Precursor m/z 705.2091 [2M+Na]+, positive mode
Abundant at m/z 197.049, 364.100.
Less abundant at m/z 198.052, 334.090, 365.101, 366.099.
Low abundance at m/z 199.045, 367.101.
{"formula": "C16H20FNO4S", "smiles": "O=C(CS(=O)Cc1cc(F)cc2c1OCOC2)NC1CCCC1", "name": "N-cyclopentyl-2-[(6-fluoro-2,4-dihydro-1,3-benzodioxin-8-yl)methanesulfinyl]acetamide", "instrument": "Bruker timsTOF Pro 2", "collision_energy": "stepped 20/40/60 eV", "ccs": "260.2"}
